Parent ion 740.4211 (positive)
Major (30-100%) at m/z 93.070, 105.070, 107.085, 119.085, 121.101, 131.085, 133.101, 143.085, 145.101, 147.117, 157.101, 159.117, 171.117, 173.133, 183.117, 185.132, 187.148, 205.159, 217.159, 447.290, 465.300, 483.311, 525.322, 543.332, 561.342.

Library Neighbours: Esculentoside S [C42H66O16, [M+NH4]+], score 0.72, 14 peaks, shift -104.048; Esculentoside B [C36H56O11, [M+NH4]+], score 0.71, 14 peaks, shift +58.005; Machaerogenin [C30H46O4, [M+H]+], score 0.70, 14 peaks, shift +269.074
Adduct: [M+NH4]+
Formula: C38H58O13
Fragments: 561.342 C32H49O8+, 543.332 C32H47O7+, 465.300 C30H41O4+, 145.101 C11H13+, 119.085 C9H11+
Class: Triterpenoids
Groups: ester; lactone; alcohol; glycoside
Smiles: CC(=O)OC1C(O)CC2(C)C(CCC3(C)C2CC=C2C4C5(CCC(COC6OC(CO)C(O)C(O)C6O)(OC5=O)C4(C)O)C(O)CC23C)C1(C)C
Instrument: Orbitrap ID-X
Collision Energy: merged NCE 15/20/60
